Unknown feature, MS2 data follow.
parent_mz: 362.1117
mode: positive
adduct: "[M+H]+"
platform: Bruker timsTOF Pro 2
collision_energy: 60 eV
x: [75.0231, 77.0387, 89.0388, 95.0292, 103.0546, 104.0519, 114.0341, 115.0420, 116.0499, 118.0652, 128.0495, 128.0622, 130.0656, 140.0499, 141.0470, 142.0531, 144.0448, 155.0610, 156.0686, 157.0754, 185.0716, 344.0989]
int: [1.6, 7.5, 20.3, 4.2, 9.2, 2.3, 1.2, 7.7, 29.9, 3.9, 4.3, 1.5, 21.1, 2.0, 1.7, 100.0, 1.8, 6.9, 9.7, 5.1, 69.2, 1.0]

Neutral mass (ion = [M+H]+): 362.1117 - 1.0073 = 361.1044 Da.
Of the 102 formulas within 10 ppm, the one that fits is C18H14F3N3O2 (+1.7 ppm, RDBE 12).
Here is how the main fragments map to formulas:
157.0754 C10H9N2+, loss of C8H6F3NO2
156.0686 C10H8N2+, loss of C8H7F3NO2
142.0531 C9H6N2+, loss of C9H9F3NO2
128.0495 C9H6N+, loss of C9H9F3N2O2
77.0387 C6H5+, loss of C12H10F3N3O2; phenyl
Putative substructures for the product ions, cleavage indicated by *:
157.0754 *c1cc(C)n(-c2ccccc2)n1
156.0686 *c1cc(C)n(-c2ccccc2)n1
142.0531 *c1cc(*)n(-c2ccccc2)n1
77.0387 *c1ccccc1
It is 5-methyl-1-phenyl-N-[4-(trifluoromethoxy)phenyl]-1H-pyrazole-3-carboxamide, C18H14F3N3O2; SMILES string Cc1cc(C(=O)Nc2ccc(OC(F)(F)F)cc2)nn1-c1ccccc1.
